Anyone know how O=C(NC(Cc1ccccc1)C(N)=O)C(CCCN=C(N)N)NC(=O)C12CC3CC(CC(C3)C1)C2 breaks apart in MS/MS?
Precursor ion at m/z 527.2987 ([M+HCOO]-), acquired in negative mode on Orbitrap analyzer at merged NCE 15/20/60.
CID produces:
{"msms": [[71.0246,2.8],[178.1230,4.6],[242.1289,10.4],[272.1393,10.0],[292.2019,24.6],[330.2050,6.3],[421.2597,12.6],[481.2911,100.0]]}
